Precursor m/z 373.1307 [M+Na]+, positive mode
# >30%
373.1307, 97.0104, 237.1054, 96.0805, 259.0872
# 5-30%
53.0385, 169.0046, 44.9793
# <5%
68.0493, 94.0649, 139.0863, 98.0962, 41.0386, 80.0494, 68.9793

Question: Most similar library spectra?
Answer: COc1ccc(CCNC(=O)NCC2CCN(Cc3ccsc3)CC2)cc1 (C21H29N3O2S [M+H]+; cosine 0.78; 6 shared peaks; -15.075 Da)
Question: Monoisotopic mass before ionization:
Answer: 350.1413
Question: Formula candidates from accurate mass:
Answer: C16H22N4O3S (+0.6 ppm), C24H18N2O (-1.2 ppm), C13H23FN4O4S (-2.6 ppm), C21H19FN2O2 (-4.5 ppm); 35 CHNOPSFCl formulas within 5 ppm
Question: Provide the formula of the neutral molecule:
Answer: C16H22N4O3S
Question: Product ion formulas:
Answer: 237.1054 C12H17N2OS+; 97.0104 C5H5S+; 96.0805 C6H10N+
Question: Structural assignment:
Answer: COCc1noc(C2CCCCN2CC(=O)NCc2cccs2)n1
Question: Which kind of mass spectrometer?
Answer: Orbitrap ID-X, MSn scans merged into one pseudo-MS2
Question: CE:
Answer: NCE 20/30/40/60 merged
